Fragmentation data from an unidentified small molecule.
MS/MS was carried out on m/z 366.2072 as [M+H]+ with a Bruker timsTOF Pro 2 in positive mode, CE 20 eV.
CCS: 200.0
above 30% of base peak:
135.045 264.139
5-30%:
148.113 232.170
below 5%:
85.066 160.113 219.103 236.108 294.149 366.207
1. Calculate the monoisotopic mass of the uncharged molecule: 365.1991
2. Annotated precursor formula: C23H28NO3+
3. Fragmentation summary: 264.139 C18H18NO+, 232.170 C15H22NO+, 160.113 C11H14N+, 148.113 C10H14N+, 135.045 C8H7O2+
4. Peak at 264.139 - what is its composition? C18H18NO+
5. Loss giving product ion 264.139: C5H10O2
6. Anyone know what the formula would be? C23H27NO3
7. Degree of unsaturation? 11
8. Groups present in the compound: amide; benzene ring
9. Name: 7-methyl-1-{2-[(oxan-4-yloxy)methyl]benzoyl}-1,2,3,4-tetrahydroquinoline
10. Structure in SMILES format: Cc1ccc2c(c1)N(C(=O)c1ccccc1COC1CCOCC1)CCC2
